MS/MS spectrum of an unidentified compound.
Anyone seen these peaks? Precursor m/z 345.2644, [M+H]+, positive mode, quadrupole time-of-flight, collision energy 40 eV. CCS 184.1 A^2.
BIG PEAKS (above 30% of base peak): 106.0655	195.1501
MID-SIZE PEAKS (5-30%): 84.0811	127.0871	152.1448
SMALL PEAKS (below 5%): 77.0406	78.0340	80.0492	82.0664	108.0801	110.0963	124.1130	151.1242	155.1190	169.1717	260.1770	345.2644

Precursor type [M+H]+; M(neutral) = 345.2644 - 1.0073 = 344.2571 Da.
Formula: C20H32N4O, -1.4 ppm, RDBE 7 (one of 11 candidates at 10 ppm).
Assign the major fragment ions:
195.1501 C11H19N2O+, loss of C9H14N2
152.1448 C10H18N+, loss of C10H15N3O
127.0871 C6H11N2O+, loss of C14H22N2
106.0655 C7H8N+, loss of C13H25N3O
84.0811 C5H10N+, loss of C15H23N3O; tetrahydropyridinium (piperidine type)
78.0340 C5H4N+, loss of C15H29N3O
Record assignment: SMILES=CCN(C(=O)NC1CCN(C2CCCC2)CC1)C(C)c1cccnc1; formula=C20H32N4O
